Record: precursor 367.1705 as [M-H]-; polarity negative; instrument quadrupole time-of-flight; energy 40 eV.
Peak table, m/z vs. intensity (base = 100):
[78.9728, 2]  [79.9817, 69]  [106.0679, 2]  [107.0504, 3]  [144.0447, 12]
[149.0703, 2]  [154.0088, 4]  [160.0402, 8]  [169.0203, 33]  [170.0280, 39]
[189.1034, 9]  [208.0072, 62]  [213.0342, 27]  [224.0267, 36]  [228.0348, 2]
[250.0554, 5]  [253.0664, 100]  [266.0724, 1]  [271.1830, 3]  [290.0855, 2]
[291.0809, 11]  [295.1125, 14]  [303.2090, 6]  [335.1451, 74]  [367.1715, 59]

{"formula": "C18H28N2O4S", "smiles": "CCC1(CC)C(NC(=O)c2cc(C)ccc2S(N)(=O)=O)C(C)C1OC"}
